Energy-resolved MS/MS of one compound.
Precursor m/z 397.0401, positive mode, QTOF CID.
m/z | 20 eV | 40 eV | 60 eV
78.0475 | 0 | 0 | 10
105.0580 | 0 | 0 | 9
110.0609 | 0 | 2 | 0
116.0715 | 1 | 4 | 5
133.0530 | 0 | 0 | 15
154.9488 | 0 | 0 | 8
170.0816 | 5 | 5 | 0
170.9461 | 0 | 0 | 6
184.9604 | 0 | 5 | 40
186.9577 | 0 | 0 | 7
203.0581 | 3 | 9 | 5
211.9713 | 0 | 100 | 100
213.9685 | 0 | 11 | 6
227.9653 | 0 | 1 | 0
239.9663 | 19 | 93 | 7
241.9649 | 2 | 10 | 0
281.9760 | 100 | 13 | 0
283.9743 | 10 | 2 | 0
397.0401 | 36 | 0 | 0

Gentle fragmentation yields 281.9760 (C11H9BrNO3+) as the main ion, while stronger fragmentation makes 211.9713 (C8H7BrNO+) the main ion.
- What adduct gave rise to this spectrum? [M+H]+
- Fragment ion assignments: 281.9760 C11H9BrNO3+, 239.9663 C9H7BrNO2+, 211.9713 C8H7BrNO+, 184.9604 C7H6BrO+, 133.0530 C8H7NO+
- Assigned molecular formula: C16H17BrN2O5
- Elucidated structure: O=C(O)C1CCN(C(=O)CCN2C(=O)COc3cc(Br)ccc32)C1
